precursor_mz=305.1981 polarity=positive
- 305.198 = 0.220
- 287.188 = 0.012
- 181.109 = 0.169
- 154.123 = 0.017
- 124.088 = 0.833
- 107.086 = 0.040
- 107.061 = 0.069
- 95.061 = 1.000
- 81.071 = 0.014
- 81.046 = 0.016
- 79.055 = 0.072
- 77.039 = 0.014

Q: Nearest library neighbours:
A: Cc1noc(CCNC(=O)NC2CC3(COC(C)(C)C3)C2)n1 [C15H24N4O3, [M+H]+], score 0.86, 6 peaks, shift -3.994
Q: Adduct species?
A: [M+H]+
Q: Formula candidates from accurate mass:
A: C9H24N10S (+0.7 ppm), C16H24N4O2 (+3.0 ppm), C15H28O6 (+7.3 ppm); 13 CHNOPSFCl formulas within 10 ppm
Q: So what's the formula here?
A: C16H24N4O2
Q: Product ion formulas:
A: 181.109 C8H13N4O+; 124.088 C6H10N3+; 107.061 C6H7N2+; 95.061 C5H7N2+; 79.055 C6H7+
Q: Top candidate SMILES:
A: C1C(c2ncc[nH]2)CN1C(=O)CNC(=O)CCC1CCCC1
Q: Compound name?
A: 3-cyclopentyl-N-{2-[3-(1H-imidazol-2-yl)azetidin-1-yl]-2-oxoethyl}propanamide
Q: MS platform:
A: Bruker timsTOF Pro 2
Q: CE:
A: stepped 20/40/60 eV
Q: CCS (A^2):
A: 177.9
